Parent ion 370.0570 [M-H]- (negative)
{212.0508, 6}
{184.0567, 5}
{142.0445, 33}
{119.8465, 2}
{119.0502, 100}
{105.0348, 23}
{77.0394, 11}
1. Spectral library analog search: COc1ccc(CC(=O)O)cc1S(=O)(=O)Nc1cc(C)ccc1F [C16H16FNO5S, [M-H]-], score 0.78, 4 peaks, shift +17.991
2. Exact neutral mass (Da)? 371.0639
3. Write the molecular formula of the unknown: C16H15F2NO5S
4. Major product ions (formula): 119.0502 C8H7O-; 105.0348 C7H5O-; 77.0394 C6H5-
5. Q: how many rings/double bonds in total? 9
6. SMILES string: c1cc(CC(=O)O)cc(S(=O)(=O)N(C)c2ccc(F)c(F)c2)c1OC
7. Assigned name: 2-{3-[(3,4-difluorophenyl)(methyl)sulfamoyl]-4-methoxyphenyl}acetic acid
8. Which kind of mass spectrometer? Bruker timsTOF Pro 2
9. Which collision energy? 60 eV
10. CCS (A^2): 183.8
